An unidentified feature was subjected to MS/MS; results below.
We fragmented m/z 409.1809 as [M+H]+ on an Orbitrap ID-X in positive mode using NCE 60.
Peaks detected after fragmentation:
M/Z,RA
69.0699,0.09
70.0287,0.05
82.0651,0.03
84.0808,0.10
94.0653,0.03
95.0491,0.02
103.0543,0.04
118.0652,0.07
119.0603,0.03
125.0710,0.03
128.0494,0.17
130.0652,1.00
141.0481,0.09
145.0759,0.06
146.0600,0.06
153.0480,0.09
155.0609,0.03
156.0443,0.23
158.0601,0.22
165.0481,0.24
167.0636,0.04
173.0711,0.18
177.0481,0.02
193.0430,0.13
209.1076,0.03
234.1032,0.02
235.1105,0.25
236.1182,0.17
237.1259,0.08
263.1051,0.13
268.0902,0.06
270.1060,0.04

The [M+H]+ assignment implies a neutral mass of 409.1809 - 1.0073 = 408.1736 Da.
Formula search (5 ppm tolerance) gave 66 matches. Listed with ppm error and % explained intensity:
C13H26ClFN10S +0.3 ppm, 77%
C21H24N6OS +1.0 ppm, 99%
C18H25FN6O2S -1.8 ppm, 99%
C20H26ClFN4O2 +1.9 ppm, 79%
C19H26FN4O3P +2.4 ppm, 84%
Rather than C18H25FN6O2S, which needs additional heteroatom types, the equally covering C21H24N6OS is selected (+1.0 ppm, RDBE 13).
Here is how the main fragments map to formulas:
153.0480 C7H9N2S+, loss of C14H16N4O
141.0481 C6H9N2S+, loss of C15H16N4O
94.0653 C6H8N+, loss of C15H17N5OS
84.0808 C5H10N+, loss of C16H15N5OS
82.0651 C5H8N+, loss of C16H17N5OS
70.0287 C3H4NO+, loss of C18H21N5S
69.0699 C5H9+, loss of C16H16N6OS
Likely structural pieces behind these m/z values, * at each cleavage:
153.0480 *CSc1nc(C)cc(C)n1
141.0481 *Sc1nc(C)cc(C)n1
84.0808 *NC1CCCC1
82.0651 *NC1CCCC1
The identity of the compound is C1CCC(NC(=O)c2nnn(-c3ccccc3)c2CSc2nc(C)cc(C)n2)C1, formula C21H24N6OS.
